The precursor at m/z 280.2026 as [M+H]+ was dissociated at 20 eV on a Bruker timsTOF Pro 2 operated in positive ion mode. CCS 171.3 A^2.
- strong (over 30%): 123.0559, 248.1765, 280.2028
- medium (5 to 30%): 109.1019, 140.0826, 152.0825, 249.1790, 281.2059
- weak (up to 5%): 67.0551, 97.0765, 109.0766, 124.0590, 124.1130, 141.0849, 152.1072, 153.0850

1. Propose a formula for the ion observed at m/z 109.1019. C8H13+
2. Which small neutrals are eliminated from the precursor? CH4O (methanol) to 248.1765
3. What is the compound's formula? C15H25N3O2
4. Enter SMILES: Cn1nc(C)cc1C(=O)NCC1(CCOC)CCCC1
